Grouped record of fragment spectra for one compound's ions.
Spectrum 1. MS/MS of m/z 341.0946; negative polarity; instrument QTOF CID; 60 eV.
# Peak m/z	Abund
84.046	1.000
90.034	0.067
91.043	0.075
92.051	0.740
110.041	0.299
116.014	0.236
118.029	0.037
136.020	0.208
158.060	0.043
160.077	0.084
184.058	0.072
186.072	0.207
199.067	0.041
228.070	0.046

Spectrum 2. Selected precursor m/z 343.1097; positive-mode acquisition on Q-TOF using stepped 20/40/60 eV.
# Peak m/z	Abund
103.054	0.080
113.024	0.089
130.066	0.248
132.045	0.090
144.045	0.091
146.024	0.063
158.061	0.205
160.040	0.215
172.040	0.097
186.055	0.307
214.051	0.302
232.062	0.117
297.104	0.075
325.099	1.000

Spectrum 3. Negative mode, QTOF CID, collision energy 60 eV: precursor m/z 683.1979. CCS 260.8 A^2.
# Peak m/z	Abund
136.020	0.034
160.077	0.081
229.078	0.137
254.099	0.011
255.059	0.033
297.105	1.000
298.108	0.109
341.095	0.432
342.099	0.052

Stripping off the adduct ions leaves 342.1019 from 341.0946 as [M-H]-; 342.1024 from 343.1097 as [M+H]+; 342.1026 from 683.1979 as [2M-H]-.
Formula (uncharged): C18H15FN2O4
Which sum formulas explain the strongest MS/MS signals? from the [M-H]- precursor, 136.020 C10H2N-; 116.014 C7H2NO-; 110.041 C6H5FN-; 92.051 C6H6N-; 84.046 C4H6NO-
2D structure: O=C(Nc1cccc(F)c1)c1cccc(NC(=O)C2CC2C(=O)O)c1
